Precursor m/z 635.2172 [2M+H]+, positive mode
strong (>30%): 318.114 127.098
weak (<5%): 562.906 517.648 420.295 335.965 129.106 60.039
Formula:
C15H16ClN5O
Write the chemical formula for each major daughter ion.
127.098 C5H11N4+
Unsaturation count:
10
Structural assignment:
C(C(=O)NC(C)c1nncn1C)c1c[nH]c2cc(Cl)ccc12
Instrument:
Bruker timsTOF Pro 2
CE:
40 eV
Collision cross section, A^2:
229.6
